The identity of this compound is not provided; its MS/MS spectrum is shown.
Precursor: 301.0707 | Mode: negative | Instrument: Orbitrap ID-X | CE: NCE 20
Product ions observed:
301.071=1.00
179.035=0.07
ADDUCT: [M-H]-
FORMULA: C16H14O6
NAME: Hematoxylin
SMILES: Oc1cc2c(cc1O)C1c3ccc(O)c(O)c3OCC1(O)C2
MAIN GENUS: Haematoxylum
